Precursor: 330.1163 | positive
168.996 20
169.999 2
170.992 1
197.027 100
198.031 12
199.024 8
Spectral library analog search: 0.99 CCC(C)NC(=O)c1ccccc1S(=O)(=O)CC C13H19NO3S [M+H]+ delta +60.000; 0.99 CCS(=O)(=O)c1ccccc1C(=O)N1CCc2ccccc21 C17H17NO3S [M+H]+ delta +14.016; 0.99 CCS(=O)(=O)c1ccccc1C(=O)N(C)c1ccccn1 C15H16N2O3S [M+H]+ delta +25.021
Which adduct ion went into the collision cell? [M+H]+
Molecular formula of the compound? C18H19NO3S
Predicted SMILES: CCS(=O)(=O)c1ccccc1C(=O)Nc1ccc2c(c1)CCC2
Common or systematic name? N-(2,3-dihydro-1H-inden-5-yl)-2-(ethanesulfonyl)benzamide
Instrument: Bruker timsTOF Pro 2
CE: 20 eV
Collision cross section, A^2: 177.3
